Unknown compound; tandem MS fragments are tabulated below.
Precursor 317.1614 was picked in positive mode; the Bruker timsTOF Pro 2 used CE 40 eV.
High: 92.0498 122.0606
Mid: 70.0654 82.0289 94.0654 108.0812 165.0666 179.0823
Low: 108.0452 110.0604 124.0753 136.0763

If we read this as [M+H]+, the neutral should be 317.1614 - 1.0073 = 316.1541 Da.
Mass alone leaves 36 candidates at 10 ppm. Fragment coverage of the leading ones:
C9H20N10OS -0.3 ppm, 100%
C13H21FN4O4 -1.8 ppm, 100%
C16H20N4O3 +1.8 ppm, 100%
Coverage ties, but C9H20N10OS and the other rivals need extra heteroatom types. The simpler C16H20N4O3 is right (+1.8 ppm; RDBE 9).
So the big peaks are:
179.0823 C9H11N2O2+, loss of C7H10N2O
165.0666 C8H9N2O2+, loss of C8H12N2O
122.0606 C7H8NO+, loss of C9H13N3O2
110.0604 C6H8NO+, loss of C10H13N3O2
108.0812 C7H10N+, loss of C9H11N3O3
94.0654 C6H8N+, loss of C10H13N3O3
92.0498 C6H6N+, loss of C10H15N3O3
82.0289 C4H4NO+, loss of C12H17N3O2
70.0654 C4H8N+, loss of C12H13N3O3; pyrrolinium (proline/pyrrolidine immonium)
With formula C16H20N4O3, the structure that explains the spectrum is COc1ncccc1CNC(=O)N1CCCC1c1cc(C)no1.
